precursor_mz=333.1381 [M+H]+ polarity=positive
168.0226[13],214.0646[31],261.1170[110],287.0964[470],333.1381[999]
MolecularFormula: C16H20N4O2S
Ring/double-bond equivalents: 9
What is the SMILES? s1c(N2CCN(c3ccccc3)CC2)nc(N)c1C(=O)OCC
Which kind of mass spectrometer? Orbitrap ID-X
Energy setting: NCE 20
